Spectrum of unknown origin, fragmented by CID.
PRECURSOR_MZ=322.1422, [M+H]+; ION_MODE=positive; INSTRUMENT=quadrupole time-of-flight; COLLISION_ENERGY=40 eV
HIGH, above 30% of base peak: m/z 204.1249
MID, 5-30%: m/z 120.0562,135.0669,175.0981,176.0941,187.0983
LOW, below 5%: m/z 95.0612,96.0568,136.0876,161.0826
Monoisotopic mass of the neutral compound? 321.1338. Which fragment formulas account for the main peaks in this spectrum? 204.1249 C10H14N5+, 176.0941 C8H10N5+, 175.0981 C9H11N4+, 135.0669 C6H7N4+, 120.0562 C6H6N3+. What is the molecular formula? C16H15N7O. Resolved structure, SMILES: N#Cc1c[nH]c(C(=O)N2CCC(Nc3ccc4nccn4n3)C2)c1.
